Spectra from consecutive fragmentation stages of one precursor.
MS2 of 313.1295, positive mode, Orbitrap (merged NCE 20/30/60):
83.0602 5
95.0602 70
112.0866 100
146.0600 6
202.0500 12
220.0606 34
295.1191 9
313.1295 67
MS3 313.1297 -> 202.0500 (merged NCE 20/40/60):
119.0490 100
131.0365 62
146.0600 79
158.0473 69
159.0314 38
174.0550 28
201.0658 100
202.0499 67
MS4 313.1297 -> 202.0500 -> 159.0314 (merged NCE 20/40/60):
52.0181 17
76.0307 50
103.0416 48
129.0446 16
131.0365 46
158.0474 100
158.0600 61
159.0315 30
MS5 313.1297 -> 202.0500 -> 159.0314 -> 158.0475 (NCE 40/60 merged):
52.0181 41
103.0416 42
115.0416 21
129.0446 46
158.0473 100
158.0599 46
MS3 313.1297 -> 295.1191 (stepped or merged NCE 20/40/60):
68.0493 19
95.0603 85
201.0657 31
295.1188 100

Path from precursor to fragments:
C16H17N4O3+ -(C5H9N3)-> C11H8NO3+ -(C2H3O)-> C9H5NO2+
C16H17N4O3+ -(H2O)-> C16H15N4O2+
{"adduct": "[M+H]+", "formula": "C16H16N4O3", "smiles": "COc1ccc2c(=O)c(C(=O)NCCc3cnc[nH]3)c[nH]c2c1"}
